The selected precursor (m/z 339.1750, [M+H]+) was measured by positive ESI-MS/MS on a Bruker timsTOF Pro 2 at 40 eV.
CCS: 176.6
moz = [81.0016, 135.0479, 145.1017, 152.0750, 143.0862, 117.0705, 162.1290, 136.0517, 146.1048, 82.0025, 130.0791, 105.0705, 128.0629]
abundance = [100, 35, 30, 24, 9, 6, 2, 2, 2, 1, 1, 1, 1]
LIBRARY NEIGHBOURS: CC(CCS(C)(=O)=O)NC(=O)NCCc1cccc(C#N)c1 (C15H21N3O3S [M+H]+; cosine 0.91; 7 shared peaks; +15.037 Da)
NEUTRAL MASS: 338.1664
FORMULA: C17H26N2O3S
FRAGMENTS: 145.1017 C11H13+; 135.0479 C5H11O2S+; 81.0016 CH5O2S+
SMILES: CC(CCS(C)(=O)=O)NC(=O)NCC1(C)Cc2ccccc2C1
